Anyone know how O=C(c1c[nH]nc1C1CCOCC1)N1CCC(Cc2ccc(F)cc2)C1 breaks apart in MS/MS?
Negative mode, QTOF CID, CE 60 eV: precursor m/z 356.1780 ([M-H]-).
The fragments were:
106.0537:9 121.0413:8 121.0769:12 133.0406:100 147.0567:18 159.0570:10 160.0507:7 162.0671:6 202.0990:41 216.1145:16 246.1247:8 326.1675:15
